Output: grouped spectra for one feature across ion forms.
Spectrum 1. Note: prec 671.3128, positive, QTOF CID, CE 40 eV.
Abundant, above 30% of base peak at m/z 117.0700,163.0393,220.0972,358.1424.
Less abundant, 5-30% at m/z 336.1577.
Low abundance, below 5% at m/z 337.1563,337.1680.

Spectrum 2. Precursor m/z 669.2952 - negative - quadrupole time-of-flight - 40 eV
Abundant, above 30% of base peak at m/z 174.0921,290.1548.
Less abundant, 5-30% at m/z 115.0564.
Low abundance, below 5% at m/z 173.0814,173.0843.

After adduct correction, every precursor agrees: 335.1528 from 671.3128 as [2M+H]+, 335.1512 from 669.2952 as [2M-H]-.
Question: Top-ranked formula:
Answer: C21H21NO3
Question: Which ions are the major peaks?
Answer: from the [2M+H]+ precursor, 336.1577 C21H22NO3+; 220.0972 C12H14NO3+; 163.0393 C9H7O3+; 117.0700 C9H9+
Question: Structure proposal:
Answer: O=C(O)Cc1cccc(C(=O)N(C2CC2)C2CCc3ccccc32)c1
Question: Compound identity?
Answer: 2-{3-[cyclopropyl(2,3-dihydro-1H-inden-1-yl)carbamoyl]phenyl}acetic acid
